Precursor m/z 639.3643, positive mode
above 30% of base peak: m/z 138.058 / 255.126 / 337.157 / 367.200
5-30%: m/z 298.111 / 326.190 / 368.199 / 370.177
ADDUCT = [2M+H]+
FORMULA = C18H25NO4
PRECURSOR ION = C36H51N2O8+
SMILES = Cc1ccc(C)c(CC(=O)N(CCC(=O)O)C2CCOCC2)c1
NAME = 3-[2-(2,5-dimethylphenyl)-N-(oxan-4-yl)acetamido]propanoic acid
INSTRUMENT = Bruker timsTOF Pro 2
COLLISION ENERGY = 40 eV
CCS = 252.8
